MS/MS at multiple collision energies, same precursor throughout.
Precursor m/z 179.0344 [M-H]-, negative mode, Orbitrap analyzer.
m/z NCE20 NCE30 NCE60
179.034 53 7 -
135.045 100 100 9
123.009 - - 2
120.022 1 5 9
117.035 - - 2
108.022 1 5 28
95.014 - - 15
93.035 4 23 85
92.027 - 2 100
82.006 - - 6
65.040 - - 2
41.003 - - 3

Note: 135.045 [C8H7O2-] is the top peak at low CE, replaced by 92.027 [C6H4O-] once the energy is high.
{"fragments": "135.045 C8H7O2-, 108.022 C6H4O2-, 93.035 C6H5O-, 92.027 C6H4O-", "formula": "C9H8O4", "name": "5-Acetylsalicylic acid", "smiles": "O=C(C)c1ccc(O)c(C(=O)O)c1"}
